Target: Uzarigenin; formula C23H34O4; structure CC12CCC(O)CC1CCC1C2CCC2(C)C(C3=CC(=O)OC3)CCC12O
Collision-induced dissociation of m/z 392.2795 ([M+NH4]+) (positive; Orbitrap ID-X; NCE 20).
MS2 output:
INTENSE: 339.2314 375.2531 | MODERATE: 357.2416 321.2199 205.1220 205.1587
